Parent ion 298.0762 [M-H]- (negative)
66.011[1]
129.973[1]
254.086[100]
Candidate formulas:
C8H12F3N5O4 (-2.2 ppm), C13H17NO5S (+2.5 ppm), C16H14ClN3O (+3.1 ppm), C15H14N3O2P (+3.7 ppm); 17 CHNOPSFCl formulas within 5 ppm
What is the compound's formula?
C13H17NO5S
PRECURSOR_FORMULA:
C13H16NO5S-
Output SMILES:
c1cc(C(=O)O)c(S(=O)(=O)N(C2CC2)C(C)C2CC2)o1
Which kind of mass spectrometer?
Orbitrap ID-X
Energy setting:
15% (normalized)
